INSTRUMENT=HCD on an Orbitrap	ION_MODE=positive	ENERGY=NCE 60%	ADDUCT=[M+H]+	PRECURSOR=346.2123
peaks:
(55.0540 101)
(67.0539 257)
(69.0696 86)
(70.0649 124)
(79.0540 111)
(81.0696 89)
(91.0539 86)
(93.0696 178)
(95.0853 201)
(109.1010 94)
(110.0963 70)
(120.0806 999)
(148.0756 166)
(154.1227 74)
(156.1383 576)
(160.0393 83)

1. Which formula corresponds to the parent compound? C19H27N3O3
2. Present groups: amide; urea; benzene ring; pyrrolidine
3. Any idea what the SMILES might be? O=C(NC)c1ccc(CNC(=O)N2CCC(C3CCOCC3)C2)cc1
